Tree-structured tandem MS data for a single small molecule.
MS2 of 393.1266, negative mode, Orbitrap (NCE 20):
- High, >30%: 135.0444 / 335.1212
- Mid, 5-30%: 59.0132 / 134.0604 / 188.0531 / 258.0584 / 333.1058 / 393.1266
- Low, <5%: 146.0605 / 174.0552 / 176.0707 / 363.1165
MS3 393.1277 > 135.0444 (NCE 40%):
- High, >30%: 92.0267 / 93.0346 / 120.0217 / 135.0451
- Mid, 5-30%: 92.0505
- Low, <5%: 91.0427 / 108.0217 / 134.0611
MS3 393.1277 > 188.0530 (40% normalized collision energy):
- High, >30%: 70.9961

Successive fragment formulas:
C22H21N2O3S- -(C14H14N2OS)-> C8H7O2-
C22H21N2O3S- -(C11H11NO3)-> C11H10NS-
1. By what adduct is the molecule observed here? [M-H]-
2. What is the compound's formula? C22H22N2O3S
3. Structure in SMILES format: CC(=O)c1ccc(OCC(=O)NCc2sc(-c3ccccc3C)nc2C)cc1
